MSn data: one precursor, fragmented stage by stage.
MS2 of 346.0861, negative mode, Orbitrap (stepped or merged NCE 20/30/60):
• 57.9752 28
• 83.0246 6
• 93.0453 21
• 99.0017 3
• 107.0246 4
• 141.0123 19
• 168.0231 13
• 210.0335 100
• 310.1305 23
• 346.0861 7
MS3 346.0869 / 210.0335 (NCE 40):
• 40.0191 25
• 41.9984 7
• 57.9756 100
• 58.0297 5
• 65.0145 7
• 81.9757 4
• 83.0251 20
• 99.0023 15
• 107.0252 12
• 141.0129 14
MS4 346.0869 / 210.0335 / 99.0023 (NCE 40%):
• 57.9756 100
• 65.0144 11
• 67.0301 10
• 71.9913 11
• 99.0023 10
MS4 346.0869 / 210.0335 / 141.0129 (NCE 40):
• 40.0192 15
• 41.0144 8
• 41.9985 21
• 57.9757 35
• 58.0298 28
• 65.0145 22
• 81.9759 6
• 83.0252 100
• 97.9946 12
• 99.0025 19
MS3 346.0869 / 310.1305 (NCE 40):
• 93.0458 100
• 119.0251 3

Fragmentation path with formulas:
C16H16N3O4S-, minus C8H8O2 gives C8H8N3O2S-, minus C5H5NO2 gives C3H3N2S-
C16H16N3O4S-, minus C8H8O2 gives C8H8N3O2S-, minus C3H3NO gives C5H5N2OS-
Note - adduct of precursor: [M-H]-. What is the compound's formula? C16H17N3O4S. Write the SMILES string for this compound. COc1ccc2c(c1)OCCN(C(=O)c1csc(NC(C)=O)n1)C2.
